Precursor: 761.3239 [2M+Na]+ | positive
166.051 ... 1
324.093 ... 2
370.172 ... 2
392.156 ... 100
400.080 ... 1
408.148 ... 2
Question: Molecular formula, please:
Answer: C18H22F3N3O2
Question: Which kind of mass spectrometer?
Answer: Bruker timsTOF Pro 2
Question: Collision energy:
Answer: 20/40/60 eV combined
Question: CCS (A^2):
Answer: 253.4
